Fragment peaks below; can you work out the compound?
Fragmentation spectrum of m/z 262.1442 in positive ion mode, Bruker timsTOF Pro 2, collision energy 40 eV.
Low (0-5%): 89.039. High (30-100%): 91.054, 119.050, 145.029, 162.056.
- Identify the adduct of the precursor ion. [M+H]+
- Can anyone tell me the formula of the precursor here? C15H20NO3+
- Interpreted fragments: 162.056 C9H8NO2+, 145.029 C9H5O2+, 119.050 C8H7O+, 91.054 C7H7+
- Composition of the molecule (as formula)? C15H19NO3
- Known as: N-(1-hydroxy-3-methylpentan-3-yl)-1-benzofuran-3-carboxamide
- Give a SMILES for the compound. c1cccc2c(C(=O)NC(C)(CC)CCO)coc12
